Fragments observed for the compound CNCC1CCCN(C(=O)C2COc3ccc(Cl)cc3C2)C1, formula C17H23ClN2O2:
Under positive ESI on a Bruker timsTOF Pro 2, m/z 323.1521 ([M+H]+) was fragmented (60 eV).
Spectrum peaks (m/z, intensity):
77.039 | 18 = C6H5+; 98.097 | 24 = C6H12N+; 103.055 | 100 = C8H7+; 131.050 | 25 = C9H7O+; 132.058 | 43; 139.032 | 59 = C8H8Cl+; 167.027 | 19 = C9H8ClO+; 179.027 | 3 = C10H8ClO+
CCS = 170.1
